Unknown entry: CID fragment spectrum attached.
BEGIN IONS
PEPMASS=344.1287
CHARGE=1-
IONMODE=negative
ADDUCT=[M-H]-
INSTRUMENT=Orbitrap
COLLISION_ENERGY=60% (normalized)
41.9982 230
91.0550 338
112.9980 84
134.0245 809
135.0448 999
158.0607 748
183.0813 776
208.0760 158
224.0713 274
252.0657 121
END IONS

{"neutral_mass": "345.1365", "formula": "C22H19NO3", "rdbe": "14", "smiles": "Cc1cccc(C(=O)Nc2cccc(OC(=O)c3cccc(C)c3)c2)c1", "name": "3-[(3-methylbenzoyl)amino]phenyl 3-methylbenzoate"}
